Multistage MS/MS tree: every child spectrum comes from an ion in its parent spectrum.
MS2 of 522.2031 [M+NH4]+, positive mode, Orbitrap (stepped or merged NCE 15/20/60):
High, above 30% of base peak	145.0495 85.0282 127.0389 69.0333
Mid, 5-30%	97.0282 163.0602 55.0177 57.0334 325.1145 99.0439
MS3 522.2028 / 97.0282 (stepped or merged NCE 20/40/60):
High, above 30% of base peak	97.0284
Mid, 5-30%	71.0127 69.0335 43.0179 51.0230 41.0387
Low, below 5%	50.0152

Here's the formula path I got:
C18H36NO16+, minus C13H31NO14 gives C5H5O2+
Formula	C18H32O16
Class	Organic oxygen compounds > Organooxygen compounds > Carbohydrates and carbohydrate conjugates
Name	Melezitose
Smiles	OC1C(CO)OC(CO)(OC2OC(CO)C(O)C(O)C2O)C1OC1OC(CO)C(O)C(O)C1O
